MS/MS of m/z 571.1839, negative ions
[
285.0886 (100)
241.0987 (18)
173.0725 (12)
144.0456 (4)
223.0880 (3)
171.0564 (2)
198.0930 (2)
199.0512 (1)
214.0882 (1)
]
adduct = [2M-H]-
formula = C15H14N2O4
smiles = [nH]1c(=O)cc(CNC(=O)C2CC2C(=O)O)c2ccccc12
name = 2-{[(2-oxo-1,2-dihydroquinolin-4-yl)methyl]carbamoyl}cyclopropane-1-carboxylic acid
instrument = Bruker timsTOF Pro 2
collision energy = stepped 20/40/60 eV
ccs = 214.5
